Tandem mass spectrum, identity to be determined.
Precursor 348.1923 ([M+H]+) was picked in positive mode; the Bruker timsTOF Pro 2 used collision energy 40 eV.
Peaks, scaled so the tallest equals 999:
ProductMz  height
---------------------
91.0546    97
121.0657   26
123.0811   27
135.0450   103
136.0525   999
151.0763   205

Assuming [M+H]+, what neutral mass results? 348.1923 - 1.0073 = 347.1850 Da.
35 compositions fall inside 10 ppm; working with C18H25N3O4 (+1.5 ppm; RDBE 8).
Proposed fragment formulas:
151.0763 C9H11O2+, loss of C9H15N3O2
136.0525 C6H6N3O+, loss of C12H20O3
135.0450 C8H7O2+, loss of C10H19N3O2
91.0546 C7H7+, loss of C11H19N3O4; benzyl/tropylium
Give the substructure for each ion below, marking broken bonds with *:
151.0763 *Cc1cccc(OC)c1OC
135.0450 *c1cccc(OC)c1OC
Compound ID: [(2,3-dimethoxyphenyl)methyl][(3-methyl-1,2,4-oxadiazol-5-yl)(oxan-4-yl)methyl]amine; molecular formula C18H25N3O4; SMILES COc1cccc(CNC(c2nc(C)no2)C2CCOCC2)c1OC
